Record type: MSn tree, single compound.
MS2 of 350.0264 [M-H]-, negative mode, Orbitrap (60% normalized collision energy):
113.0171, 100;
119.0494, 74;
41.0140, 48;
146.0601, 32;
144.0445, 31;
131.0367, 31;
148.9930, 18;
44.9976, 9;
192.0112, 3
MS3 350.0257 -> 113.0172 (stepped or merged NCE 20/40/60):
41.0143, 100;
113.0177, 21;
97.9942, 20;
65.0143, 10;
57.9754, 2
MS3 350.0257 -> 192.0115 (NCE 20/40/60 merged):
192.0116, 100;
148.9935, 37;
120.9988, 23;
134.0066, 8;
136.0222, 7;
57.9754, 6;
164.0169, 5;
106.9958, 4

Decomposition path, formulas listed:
C14H12N3O4S2- -(C10H7NO4S)-> C4H5N2S-
formula: C14H13N3O4S2
smiles: N1(C)C(C(=O)Nc2ncc(C)s2)=C(O)c2ccccc2S1(=O)=O
name: meloxicam
